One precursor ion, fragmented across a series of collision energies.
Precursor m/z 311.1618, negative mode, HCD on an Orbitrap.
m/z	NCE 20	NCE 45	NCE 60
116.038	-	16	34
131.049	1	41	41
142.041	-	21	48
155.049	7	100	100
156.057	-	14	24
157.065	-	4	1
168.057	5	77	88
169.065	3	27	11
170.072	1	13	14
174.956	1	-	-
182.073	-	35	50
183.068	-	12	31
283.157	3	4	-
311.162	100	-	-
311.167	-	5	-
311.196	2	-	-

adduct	[M-H]-
fragments	183.068 C10H7N4-; 131.049 C7H5N3-; 116.038 C7H4N2-
formula	C16H20N6O
smiles	CC1CN(Cc2cn(-c3ccc4nc[nH]c4c3)nn2)CC(C)O1
